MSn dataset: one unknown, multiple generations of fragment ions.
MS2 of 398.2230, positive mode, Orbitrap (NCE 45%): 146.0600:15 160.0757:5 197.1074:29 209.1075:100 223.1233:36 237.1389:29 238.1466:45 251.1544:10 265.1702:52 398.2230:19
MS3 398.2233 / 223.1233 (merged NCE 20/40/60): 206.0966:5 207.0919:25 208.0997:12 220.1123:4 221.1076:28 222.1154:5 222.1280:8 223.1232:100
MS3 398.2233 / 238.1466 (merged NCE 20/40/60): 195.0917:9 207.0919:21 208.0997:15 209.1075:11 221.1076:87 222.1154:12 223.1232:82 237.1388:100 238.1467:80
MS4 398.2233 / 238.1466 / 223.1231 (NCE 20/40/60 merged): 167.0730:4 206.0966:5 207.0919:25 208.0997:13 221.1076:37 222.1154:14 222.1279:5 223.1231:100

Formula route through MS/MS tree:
C26H28N3O+, minus C11H13NO gives C15H15N2+
C26H28N3O+, minus C10H10NO gives C16H18N2+, minus CH3 gives C15H15N2+
Precursor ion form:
[M+H]+
Based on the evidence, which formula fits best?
C26H27N3O
Inferred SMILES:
CC1(C)CCN(CCOc2ccc3[nH]ccc3c2)c2ccc(-c3cccnc3)cc21
What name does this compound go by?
STAT5-IN-2
